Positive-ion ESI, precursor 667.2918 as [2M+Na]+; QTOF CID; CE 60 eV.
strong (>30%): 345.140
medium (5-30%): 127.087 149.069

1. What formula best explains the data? C14H21F3N2O3
2. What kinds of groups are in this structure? ester; urea; pyrrolidine; trifluoromethyl
3. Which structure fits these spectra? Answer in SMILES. NC(=O)N1CCCC1COC(=O)C1CCCC(C(F)(F)F)C1
